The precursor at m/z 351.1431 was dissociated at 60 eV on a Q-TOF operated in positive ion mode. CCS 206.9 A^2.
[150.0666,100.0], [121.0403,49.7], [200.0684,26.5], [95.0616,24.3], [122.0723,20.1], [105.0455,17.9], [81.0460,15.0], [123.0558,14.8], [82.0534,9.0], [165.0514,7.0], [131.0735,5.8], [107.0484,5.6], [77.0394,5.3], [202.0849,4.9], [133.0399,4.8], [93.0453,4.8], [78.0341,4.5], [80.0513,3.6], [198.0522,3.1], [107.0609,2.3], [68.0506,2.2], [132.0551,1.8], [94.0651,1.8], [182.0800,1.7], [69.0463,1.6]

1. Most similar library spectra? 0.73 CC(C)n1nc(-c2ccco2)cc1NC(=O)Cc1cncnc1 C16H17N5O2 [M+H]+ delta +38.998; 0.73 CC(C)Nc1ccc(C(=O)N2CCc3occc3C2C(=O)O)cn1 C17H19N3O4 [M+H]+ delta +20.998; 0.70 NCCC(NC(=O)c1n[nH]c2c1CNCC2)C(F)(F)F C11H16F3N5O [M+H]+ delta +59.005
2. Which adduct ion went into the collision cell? [M+H]+
3. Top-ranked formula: C17H17F3N4O
4. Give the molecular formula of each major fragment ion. 200.0684 C10H9F3N+, 150.0666 C7H8N3O+, 121.0403 C6H5N2O+
5. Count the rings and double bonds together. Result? 10
6. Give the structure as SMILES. c12ccc(C(F)(F)F)cc1CCN(C(=O)c1[nH]nc3c1CNCC3)C2
